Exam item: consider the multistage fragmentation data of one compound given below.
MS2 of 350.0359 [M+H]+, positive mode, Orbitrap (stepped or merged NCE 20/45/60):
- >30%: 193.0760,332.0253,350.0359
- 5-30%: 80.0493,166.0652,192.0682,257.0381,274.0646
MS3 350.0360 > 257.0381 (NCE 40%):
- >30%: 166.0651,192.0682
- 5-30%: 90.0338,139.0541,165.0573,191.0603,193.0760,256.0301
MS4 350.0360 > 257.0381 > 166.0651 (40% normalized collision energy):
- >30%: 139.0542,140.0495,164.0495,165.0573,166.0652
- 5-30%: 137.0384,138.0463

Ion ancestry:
C15H13ClN3O3S+ -(C2H4ClNO)-> C13H9N2O2S+
1. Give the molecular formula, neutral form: C15H12ClN3O3S
2. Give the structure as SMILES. O=C(CCl)Nc1cccc(NC2=NS(=O)(=O)c3ccccc32)c1
